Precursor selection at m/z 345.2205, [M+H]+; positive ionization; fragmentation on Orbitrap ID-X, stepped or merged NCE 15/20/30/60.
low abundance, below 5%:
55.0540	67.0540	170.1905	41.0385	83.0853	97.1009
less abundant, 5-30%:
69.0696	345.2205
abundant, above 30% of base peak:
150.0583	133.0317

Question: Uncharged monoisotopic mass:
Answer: 344.2134
Question: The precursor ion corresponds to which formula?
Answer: C17H33N2O3S+
Question: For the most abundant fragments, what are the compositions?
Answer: 150.0583 C5H12NO2S+; 133.0317 C5H9O2S+; 69.0696 C5H9+; 67.0540 C5H7+; 55.0540 C4H7+
Question: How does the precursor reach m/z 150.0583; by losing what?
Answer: C12H21NO
Question: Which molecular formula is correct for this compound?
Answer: C17H32N2O3S
Question: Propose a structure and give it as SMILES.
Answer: CCCCC1CCC(CNC(=O)NCC2CCS(=O)(=O)C2)CC1
